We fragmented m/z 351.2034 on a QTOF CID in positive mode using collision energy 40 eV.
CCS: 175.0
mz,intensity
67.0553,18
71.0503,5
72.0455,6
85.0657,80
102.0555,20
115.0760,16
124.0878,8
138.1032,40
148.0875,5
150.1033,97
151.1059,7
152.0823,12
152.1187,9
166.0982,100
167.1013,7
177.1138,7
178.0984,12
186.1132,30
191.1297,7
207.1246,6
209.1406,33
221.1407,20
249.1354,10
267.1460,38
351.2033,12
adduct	[M+H]+
formula	C17H26N4O4
smiles	CN(C)c1nccc(C2CN(C(=O)COCC3CCCO3)CCO2)n1
